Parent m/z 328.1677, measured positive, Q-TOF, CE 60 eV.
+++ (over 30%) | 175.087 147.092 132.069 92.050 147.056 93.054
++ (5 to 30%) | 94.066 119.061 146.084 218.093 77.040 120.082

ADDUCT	[M+H]+
NEUTRAL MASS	327.1594
CANDIDATE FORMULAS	C15H28ClF2NS (+1.6 ppm), C15H22FN3O4 (+3.0 ppm), C9H23FN7O3P (+6.2 ppm), C13H30NO4PS (-8.8 ppm), C12H22N7O2P (+9.7 ppm); 36 CHNOPSFCl formulas within 10 ppm
FORMULA	C15H22FN3O4
FRAGMENTS	146.084 C9H10N2+; 120.082 C5H11FNO+; 119.061 C7H7N2+; 94.066 C3H9FNO+; 92.050 C3H7FNO+
SMILES	CCOC(=O)c1[nH]c(C2CCN(C(=O)OCCF)CC2)nc1C
NAME	2-fluoroethyl 4-[5-(ethoxycarbonyl)-4-methyl-1H-imidazol-2-yl]piperidine-1-carboxylate
